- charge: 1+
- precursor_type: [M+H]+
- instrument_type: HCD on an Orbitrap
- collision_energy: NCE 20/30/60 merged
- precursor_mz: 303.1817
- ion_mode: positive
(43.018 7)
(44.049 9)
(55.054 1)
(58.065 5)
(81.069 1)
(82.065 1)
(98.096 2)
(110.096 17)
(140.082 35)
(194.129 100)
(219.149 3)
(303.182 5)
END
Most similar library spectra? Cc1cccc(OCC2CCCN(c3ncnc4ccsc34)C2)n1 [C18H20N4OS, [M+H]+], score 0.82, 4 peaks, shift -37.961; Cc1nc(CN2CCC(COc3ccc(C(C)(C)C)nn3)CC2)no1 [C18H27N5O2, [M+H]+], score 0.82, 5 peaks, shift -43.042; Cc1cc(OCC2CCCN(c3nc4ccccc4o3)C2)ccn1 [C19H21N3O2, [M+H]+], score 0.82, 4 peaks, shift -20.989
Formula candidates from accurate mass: C16H22N4O2 (+0.5 ppm), C11H25F3N4S (-2.6 ppm), C13H23FN4O3 (-3.3 ppm), C14H27N2O3P (-5.0 ppm); 11 CHNOPSFCl formulas within 5 ppm
Give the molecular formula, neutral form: C16H22N4O2
Can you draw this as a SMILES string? Cc1cccc(OCC2CCCN(Cc3noc(C)n3)C2)n1
What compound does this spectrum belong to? 2-methyl-6-({1-[(5-methyl-1,2,4-oxadiazol-3-yl)methyl]piperidin-3-yl}methoxy)pyridine
